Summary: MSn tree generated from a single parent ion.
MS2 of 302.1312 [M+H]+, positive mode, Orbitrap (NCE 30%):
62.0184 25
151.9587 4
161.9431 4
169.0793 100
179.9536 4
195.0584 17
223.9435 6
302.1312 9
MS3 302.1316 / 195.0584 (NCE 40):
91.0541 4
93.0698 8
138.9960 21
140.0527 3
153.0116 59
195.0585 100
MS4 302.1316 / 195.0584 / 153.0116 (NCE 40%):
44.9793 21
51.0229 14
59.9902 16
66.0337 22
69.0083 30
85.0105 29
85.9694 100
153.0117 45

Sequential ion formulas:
C16H20N3OS+, minus C7H9N gives C9H11N2OS+, minus C3H6 gives C6H5N2OS+
Formula: C16H19N3OS
Smiles: Cc1ccc(NC(=O)Nc2nc3c(s2)CC(C)CC3)cc1
